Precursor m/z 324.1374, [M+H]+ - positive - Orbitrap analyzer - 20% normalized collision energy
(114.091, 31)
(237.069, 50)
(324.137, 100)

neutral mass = 323.1304
candidate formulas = C15H21N3O3S (-0.7 ppm), C13H15F2N7O (-1.5 ppm), C10H21F4N3O2S (+3.3 ppm), C12H22FN3O4S (-4.3 ppm); 19 CHNOPSFCl formulas within 5 ppm
formula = C15H21N3O3S
precursor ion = C15H22N3O3S+
fragments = 237.069 C11H13N2O2S+, 114.091 C6H12NO+
neutral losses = C4H9NO (morpholine) to 237.069
name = 4,7-dimethoxy-N-(2-morpholinoethyl)benzo[d]thiazol-2-amine
smiles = COc1ccc(OC)c2sc(NCCN3CCOCC3)nc12
